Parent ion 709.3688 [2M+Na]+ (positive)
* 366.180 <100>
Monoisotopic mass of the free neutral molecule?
343.1896
Formula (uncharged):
C19H25N3O3
Which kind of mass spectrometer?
Bruker timsTOF Pro 2
Which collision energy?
40 eV
CCS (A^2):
266.7
